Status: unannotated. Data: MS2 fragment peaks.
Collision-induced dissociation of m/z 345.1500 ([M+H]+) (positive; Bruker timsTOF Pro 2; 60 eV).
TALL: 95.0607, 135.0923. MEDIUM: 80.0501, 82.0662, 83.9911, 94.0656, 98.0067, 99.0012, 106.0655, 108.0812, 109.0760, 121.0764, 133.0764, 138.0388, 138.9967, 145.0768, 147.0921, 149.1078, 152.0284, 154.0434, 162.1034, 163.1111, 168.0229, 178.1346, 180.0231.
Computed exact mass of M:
344.1419
What's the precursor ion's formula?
C16H21N6OS+
Which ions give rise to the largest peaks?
180.0231 C7H6N3OS+, 178.1346 C10H16N3+, 152.0284 C6H6N3S+, 135.0923 C8H11N2+, 133.0764 C8H9N2+, 121.0764 C7H9N2+, 109.0760 C6H9N2+, 95.0607 C5H7N2+
Label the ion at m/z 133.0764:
C8H9N2+
The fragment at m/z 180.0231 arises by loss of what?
C9H15N3
Neutral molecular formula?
C16H20N6OS
Hydrogen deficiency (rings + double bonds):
10
What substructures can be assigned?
tertiary amine, piperidine, pyrazole, pyrimidine
Structure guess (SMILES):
c1(C)nn2c(=O)cc(CN3CCCC(c4cc(C)[nH]n4)C3)nc2s1
Known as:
2-methyl-7-{[3-(5-methyl-1H-pyrazol-3-yl)piperidin-1-yl]methyl}-5H-[1,3,4]thiadiazolo[3,2-a]pyrimidin-5-one
